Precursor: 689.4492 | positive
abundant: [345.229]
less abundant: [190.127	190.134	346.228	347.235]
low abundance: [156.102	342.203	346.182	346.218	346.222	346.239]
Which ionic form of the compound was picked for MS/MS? [2M+H]+. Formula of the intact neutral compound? C19H28N4O2. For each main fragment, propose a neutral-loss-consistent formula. 345.229 C19H29N4O2+, 190.134 C11H16N3+, 156.102 C8H14NO2+. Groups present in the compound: amide, benzene ring, imidazole. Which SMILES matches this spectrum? N(CCC(=O)Nc1ccc2[nH]c(C(C)(C)C)nc2c1)C(=O)C(C)(C)C. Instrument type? Bruker timsTOF Pro 2. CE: 40 eV. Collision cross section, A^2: 267.6.
